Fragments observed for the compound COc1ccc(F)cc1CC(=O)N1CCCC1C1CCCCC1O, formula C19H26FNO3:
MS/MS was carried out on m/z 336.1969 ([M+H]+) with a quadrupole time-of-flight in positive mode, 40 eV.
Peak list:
[170.1547,4]
[152.1441,100]
[139.0563,63]
[135.1178,8]
[111.0613,5]
[109.0457,19]
[107.0865,5]
[93.0705,7]
[79.0548,3]
[70.0658,6]
